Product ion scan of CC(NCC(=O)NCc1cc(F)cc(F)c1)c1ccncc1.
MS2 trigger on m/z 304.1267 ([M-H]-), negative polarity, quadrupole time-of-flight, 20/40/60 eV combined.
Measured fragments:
{73.0085, 6} [C6H-] {93.0151, 35} [C6H2F-] {113.0213, 47} [C6H3F2-] {127.0350, 3} [C7H5F2-] {127.0401, 3} {142.0473, 5} [C7H6F2N-] {142.0510, 2} {184.0584, 100} [C9H8F2NO-] {304.1262, 37} [C16H16F2N3O-]
CCS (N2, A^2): 173.8
